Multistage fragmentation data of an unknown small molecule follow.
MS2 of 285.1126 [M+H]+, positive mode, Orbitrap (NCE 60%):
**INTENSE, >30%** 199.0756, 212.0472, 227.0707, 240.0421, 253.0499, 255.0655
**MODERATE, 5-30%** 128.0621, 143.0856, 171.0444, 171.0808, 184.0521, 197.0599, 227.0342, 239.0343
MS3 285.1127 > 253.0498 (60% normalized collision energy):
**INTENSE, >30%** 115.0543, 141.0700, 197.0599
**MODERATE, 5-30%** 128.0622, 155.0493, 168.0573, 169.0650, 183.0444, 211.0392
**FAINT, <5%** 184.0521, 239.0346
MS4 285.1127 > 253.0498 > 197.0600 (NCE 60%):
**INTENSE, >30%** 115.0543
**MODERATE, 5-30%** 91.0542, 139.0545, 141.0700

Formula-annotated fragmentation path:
C17H17O4+ -(C2H8)-> C15H9O4+ -(C2O2)-> C13H9O2+
1. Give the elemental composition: C17H16O4
2. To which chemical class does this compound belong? Coumarins and derivatives / Furanocoumarins
3. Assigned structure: C=CC(C)(C)c1c2ccoc2c(OC)c2oc(=O)ccc12
4. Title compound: Benahorin
